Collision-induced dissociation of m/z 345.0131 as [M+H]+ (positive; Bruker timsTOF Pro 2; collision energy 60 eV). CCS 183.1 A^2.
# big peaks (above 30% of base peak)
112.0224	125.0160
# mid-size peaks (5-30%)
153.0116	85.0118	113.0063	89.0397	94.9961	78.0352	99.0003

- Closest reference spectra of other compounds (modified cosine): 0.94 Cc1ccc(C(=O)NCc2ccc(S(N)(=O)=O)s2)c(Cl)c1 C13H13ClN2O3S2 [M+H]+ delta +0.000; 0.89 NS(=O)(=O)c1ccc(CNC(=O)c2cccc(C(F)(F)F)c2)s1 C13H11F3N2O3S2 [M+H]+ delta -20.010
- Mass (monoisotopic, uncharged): 344.0056
- From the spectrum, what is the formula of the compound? C13H13ClN2O3S2
- Neutral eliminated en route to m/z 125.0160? C6H8N2O3S2
- Which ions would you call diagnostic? 125.0160 = chlorobenzyl
- Structural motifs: amide; sulfonamide; benzene ring; thiophene; aryl chloride
- Give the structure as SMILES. Cc1c(Cl)cccc1C(=O)NCc1ccc(S(N)(=O)=O)s1
- Which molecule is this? 3-chloro-2-methyl-N-[(5-sulfamoylthiophen-2-yl)methyl]benzamide
